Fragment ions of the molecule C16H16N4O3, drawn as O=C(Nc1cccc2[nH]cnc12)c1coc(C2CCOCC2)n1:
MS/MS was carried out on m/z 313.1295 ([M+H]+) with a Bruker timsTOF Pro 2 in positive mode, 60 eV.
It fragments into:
strong (>30%): 156.0567 144.0567 129.0457 117.0455 94.0663 90.0350
medium (5-30%): 160.0517 145.0548 133.0647 132.0563 122.0611 106.0661 102.0349 93.0582 77.0399
weak (<5%): 78.0348
